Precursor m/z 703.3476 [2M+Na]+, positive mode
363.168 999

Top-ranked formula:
C20H24N2O3
Determine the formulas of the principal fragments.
363.168 C20H24N2NaO3+
Instrument:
Bruker timsTOF Pro 2
CE:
40 eV
CCS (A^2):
267.6
